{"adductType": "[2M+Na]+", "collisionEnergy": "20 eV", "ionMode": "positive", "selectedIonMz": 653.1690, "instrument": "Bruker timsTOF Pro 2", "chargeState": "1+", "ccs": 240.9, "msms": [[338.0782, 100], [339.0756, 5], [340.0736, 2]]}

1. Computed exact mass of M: 315.0887
2. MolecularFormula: C15H14ClN5O
3. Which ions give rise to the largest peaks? 338.0782 C15H14ClN5NaO+
4. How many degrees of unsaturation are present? 11
